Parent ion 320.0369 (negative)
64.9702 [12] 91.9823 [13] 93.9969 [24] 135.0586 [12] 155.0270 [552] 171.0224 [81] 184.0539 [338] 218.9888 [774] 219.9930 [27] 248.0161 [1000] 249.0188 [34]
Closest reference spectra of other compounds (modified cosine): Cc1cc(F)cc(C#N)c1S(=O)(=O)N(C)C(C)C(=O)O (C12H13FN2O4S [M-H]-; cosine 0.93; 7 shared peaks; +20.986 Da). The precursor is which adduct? [M-H]-. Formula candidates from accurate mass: C8H12ClF4N5S (+1.2 ppm), C12H16ClNO5S (+1.3 ppm), C16H13F2NS2 (-4.9 ppm), C10H10ClF6N3 (-8.0 ppm); 83 CHNOPSFCl formulas within 10 ppm. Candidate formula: C12H16ClNO5S. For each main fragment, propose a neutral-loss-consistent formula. 248.0161 C9H11ClNO3S-, 218.9888 C8H8ClO3S-, 155.0270 C8H8ClO-. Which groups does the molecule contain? carboxylic acid, methoxy, sulfonamide, benzene ring, aryl chloride. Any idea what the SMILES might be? COCc1cc(Cl)cc(S(=O)(=O)N(C)C(C)C(=O)O)c1. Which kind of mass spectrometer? Bruker timsTOF Pro 2. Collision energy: 40 eV. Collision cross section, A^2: 167.2.
